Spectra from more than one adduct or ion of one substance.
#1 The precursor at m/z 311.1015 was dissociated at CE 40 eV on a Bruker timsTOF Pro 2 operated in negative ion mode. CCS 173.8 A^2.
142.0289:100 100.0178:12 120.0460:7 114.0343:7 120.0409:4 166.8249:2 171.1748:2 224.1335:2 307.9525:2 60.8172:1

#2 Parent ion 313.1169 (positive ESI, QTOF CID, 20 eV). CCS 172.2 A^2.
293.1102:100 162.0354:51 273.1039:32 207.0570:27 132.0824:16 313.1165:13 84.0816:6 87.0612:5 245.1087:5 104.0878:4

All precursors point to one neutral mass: 312.1088 from 311.1015 as [M-H]-; 312.1096 from 313.1169 as [M+H]+.
FORMULA	C15H15F3N2O2
FRAGMENTS	from the [M+H]+ precursor, 293.1102 C15H15F2N2O2+, 273.1039 C15H14FN2O2+, 207.0570 C10H8FN2O2+, 162.0354 C9H5FNO+, 132.0824 C6H11FNO+
SMILES	c1(C(=O)NC(C)(C)C(C)(F)F)cc(-c2ccc(F)cc2)no1
